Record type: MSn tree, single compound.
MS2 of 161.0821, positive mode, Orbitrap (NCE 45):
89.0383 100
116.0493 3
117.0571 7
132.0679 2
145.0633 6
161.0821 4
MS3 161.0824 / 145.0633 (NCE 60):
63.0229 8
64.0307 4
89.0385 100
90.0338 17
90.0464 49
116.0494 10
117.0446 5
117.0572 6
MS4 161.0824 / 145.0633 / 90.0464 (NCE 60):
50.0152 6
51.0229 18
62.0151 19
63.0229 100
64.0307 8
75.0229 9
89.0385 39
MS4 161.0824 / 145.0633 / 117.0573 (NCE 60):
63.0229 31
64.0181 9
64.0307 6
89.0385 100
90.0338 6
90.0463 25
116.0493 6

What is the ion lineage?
C8H9N4+, minus H2N gives C8H7N3+, minus CHN3 gives C7H6+
C8H9N4+, minus H2N gives C8H7N3+, minus N2 gives C8H7N+
Q: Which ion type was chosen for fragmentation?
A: [M+H]+
Q: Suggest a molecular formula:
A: C8H8N4
Q: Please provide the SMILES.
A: NNc1nncc2ccccc12
Q: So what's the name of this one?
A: hydralazine
Q: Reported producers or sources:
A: Achillea pseudopectinata, Achillea odorata
